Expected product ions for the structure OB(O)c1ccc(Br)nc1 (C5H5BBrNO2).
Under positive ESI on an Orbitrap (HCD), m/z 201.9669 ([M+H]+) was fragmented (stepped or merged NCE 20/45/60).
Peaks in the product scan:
201.9672 100 C5H6BBrNO2+
183.9567 58 C5H4BBrNO+
78.0337 48 C5H4N+
122.0407 39 C5H5BNO2+
51.0228 6
45.0141 2 BH2O2+
